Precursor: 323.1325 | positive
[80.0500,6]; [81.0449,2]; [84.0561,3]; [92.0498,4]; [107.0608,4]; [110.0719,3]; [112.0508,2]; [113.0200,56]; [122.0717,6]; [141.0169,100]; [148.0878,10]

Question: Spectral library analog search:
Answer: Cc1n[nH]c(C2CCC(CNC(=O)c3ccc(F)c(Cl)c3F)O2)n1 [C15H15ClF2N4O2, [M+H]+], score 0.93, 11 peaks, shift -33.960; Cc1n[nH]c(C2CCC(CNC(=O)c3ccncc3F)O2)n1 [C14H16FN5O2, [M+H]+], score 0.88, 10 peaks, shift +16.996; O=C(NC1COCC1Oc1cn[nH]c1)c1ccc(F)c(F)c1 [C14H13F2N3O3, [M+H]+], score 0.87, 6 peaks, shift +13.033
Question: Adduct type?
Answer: [M+H]+
Question: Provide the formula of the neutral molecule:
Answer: C15H16F2N4O2
Question: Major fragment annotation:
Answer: 122.0717 C6H8N3+; 113.0200 C6H3F2+; 80.0500 C5H6N+
Question: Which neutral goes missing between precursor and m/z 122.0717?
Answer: C9H9F2NO2
Question: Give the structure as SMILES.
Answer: Cc1n[nH]c(C2CCC(CNC(=O)c3cccc(F)c3F)O2)n1
Question: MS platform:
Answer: Bruker timsTOF Pro 2
Question: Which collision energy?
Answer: 60 eV
